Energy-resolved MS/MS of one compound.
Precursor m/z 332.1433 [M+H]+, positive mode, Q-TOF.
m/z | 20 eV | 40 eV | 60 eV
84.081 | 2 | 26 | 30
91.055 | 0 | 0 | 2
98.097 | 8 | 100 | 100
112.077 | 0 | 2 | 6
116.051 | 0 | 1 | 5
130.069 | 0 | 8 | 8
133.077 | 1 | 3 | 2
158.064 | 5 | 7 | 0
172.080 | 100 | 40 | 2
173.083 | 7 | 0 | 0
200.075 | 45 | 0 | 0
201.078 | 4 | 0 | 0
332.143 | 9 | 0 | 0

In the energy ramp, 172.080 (C8H14NOS+) starts as the base peak and 98.097 (C6H12N+) ends as it.
Q: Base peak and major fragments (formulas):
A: 172.080 C8H14NOS+, 98.097 C6H12N+, 84.081 C5H10N+
Q: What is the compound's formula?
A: C17H21N3O2S
Q: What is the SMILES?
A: Cc1ccccc1-c1noc(CSCC(=O)N2CCCCC2)n1
Q: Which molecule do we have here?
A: 2-({[3-(2-methylphenyl)-1,2,4-oxadiazol-5-yl]methyl}sulfanyl)-1-(piperidin-1-yl)ethan-1-one
